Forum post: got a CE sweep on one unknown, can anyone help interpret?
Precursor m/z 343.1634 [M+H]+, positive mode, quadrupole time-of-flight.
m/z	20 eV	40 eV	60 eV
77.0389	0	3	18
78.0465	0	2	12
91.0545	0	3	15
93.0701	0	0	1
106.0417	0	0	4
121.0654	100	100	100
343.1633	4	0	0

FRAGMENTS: 121.0654 C8H9O+, 91.0545 C7H7+, 78.0465 C6H6+, 77.0389 C6H5+
FORMULA: C17H21F3N2O2
SMILES: COc1ccc(CN(C(=O)C2CNCC2C(F)(F)F)C2CC2)cc1
